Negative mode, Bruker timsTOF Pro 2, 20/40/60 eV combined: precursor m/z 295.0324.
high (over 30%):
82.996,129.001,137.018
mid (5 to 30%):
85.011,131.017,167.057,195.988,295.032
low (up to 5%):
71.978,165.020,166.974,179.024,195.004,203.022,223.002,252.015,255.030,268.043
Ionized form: [M-H]-. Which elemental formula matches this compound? C11H12N4O2S2. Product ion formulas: 131.017 C5H7O2S-, 129.001 C5H5O2S-, 85.011 C4H5S-, 82.996 C4H3S-. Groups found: lactone; thioether; thiophene. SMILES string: CC1CC(Sc2nnnn2Cc2cccs2)C(=O)O1.
